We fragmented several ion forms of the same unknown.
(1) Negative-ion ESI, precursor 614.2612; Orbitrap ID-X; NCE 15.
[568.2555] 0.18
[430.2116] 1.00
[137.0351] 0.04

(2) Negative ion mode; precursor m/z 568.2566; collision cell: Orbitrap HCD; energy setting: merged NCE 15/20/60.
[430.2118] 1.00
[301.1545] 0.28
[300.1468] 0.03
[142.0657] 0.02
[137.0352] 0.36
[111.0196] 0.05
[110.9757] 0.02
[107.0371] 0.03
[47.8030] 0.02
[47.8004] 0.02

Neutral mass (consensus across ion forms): 569.2630 from 614.2612 as [M+HCOO]-; 569.2639 from 568.2566 as [M-H]-
Formula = C32H35N5O5
Fragments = from the [M+HCOO]- precursor, 568.2555 C32H34N5O5-; 430.2116 C26H28N3O3-; 137.0351 C6H5N2O2-
Smiles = COc1ccc(C2(CNC(=O)C(Cc3c[nH]c4ccccc34)NC(=O)Nc3ccc([N+](=O)[O-])cc3)CCCCC2)cc1
Name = ML-18
